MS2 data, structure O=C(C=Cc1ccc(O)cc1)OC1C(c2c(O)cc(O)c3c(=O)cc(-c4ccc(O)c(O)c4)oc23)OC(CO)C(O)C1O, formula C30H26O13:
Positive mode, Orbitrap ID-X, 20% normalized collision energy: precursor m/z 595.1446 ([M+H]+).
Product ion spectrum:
intense (> 30 %)	595.1446 [C30H27O13+], 147.0433 [C9H7O2+]
moderate (5–30 %)	449.1076 [C21H21O11+], 431.0973 [C21H19O10+], 475.1021 [C26H19O9+], 287.0546 [C15H11O6+]
faint (≤ 5 %)	329.0649 [C17H13O7+], 309.0965 [C15H17O7+], 311.0549 [C17H11O6+]
